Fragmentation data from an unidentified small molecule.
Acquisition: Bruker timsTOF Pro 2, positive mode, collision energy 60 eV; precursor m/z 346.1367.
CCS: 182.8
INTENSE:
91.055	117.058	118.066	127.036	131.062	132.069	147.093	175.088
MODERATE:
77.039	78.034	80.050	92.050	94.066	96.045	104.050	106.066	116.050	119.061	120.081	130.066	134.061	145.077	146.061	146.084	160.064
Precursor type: [M+H]+. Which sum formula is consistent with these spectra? C18H17F2N3O2. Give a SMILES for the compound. CN1C(=O)CC(NC(=O)Cc2c(F)cccc2F)C1c1cccnc1.
